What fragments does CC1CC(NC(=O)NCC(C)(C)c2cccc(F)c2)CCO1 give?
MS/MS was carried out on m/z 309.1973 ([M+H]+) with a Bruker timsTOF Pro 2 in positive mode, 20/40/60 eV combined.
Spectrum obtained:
abundant (>30%): 109.045,116.107
less abundant (5-30%): 79.055,81.070,99.081,211.125,309.198
low abundance (<5%): 74.061,123.061,151.092,168.119
Ion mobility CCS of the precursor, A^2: 169.4
